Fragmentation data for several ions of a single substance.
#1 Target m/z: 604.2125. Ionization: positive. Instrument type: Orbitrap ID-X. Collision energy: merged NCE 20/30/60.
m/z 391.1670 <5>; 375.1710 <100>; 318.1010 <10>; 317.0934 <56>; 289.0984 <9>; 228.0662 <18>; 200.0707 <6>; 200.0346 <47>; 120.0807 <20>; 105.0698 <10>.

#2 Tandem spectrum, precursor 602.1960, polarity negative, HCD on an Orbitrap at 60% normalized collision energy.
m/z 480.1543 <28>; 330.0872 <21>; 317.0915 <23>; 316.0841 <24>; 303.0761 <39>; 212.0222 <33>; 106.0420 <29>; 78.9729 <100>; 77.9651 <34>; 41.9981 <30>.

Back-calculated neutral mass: 603.2052 from 604.2125 as [M+H]+, 603.2033 from 602.1960 as [M-H]-.
Provide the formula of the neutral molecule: C32H33N3O7S
Which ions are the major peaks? from the [M-H]- precursor, 78.9729 HNO2S-; 77.9651 NO2S-; 41.9981 CNO-
Resolved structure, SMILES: CCOc1c2c(c(OCC)c3ncccc13)CN(c1ccc(CS(=O)(=O)NC(=O)Cc3ccccc3OC)cc1C)C2=O
